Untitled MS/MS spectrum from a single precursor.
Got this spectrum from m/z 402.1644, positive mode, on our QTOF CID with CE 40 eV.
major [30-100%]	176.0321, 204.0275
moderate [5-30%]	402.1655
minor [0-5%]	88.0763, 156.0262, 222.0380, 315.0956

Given [M+H]+, one obtains M = 402.1644 - 1.0073 = 401.1571 Da.
Elemental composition C18H22F3N3O4 (+2.2 ppm, RDBE 8), picked from 113 formulas within 10 ppm.
Here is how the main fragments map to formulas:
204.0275 C8H5F3NO2+, loss of C10H18N2O2
176.0321 C7H5F3NO+, loss of C11H18N2O3
88.0763 C4H10NO+, loss of C14H13F3N2O3
Result: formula C18H22F3N3O4, SMILES CC1CN(C(=O)c2ncccc2OCC(F)(F)F)CC1C(=O)N1CCOCC1
